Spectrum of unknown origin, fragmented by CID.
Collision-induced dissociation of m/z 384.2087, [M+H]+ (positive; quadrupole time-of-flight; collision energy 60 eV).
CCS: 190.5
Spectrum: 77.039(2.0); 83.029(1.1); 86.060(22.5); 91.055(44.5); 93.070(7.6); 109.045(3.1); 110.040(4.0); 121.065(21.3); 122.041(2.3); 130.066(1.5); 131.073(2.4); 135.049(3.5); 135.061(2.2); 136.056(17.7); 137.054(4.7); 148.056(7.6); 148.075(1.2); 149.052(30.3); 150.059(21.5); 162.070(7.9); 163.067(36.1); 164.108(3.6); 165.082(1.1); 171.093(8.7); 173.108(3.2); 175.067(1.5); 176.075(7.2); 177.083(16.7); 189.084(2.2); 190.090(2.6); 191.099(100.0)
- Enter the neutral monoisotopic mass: 383.2009
- Proposed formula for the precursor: C22H27FN3O2+
- Fragment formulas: 191.099 C11H12FN2+; 163.067 C9H8FN2+; 91.055 C7H7+
- What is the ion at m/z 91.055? C7H7+
- Any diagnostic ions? 91.055 = benzyl/tropylium
- Top-ranked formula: C22H26FN3O2
- Double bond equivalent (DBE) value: 11
- What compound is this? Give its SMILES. CN(C)C(=O)COc1ccccc1CN1CCN(C2CC2)c2ccc(F)cc21
